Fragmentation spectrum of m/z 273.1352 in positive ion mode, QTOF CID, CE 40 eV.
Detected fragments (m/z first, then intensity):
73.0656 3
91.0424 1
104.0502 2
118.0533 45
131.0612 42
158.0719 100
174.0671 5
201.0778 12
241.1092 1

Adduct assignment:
[M+H]+
Calculate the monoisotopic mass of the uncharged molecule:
272.1273
Q: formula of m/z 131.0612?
C8H7N2+
Suggest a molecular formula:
C14H16N4O2
Connectivity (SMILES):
COC(C)(C)c1nc(Cn2cnc3ccccc32)no1
